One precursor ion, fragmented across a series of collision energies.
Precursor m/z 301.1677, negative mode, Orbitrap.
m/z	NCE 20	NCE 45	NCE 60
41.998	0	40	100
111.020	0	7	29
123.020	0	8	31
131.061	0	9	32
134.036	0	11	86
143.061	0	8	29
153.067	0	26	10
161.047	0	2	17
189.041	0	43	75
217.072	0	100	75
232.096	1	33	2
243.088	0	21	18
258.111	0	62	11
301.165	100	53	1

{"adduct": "[M-H]-", "fragments": "258.111 C13H14N4O2-; 243.088 C12H11N4O2-; 232.096 C11H12N4O2-; 217.072 C10H9N4O2-; 189.041 C8H5N4O2-; 161.047 C7H5N4O-; 153.067 C7H9N2O2-; 143.061 C9H7N2-", "formula": "C16H22N4O2", "smiles": "C=CC(C)(C)c1[nH]cnc1C=C1NC(=O)C(C(C)C)NC1=O", "name": "Aurantiamine"}
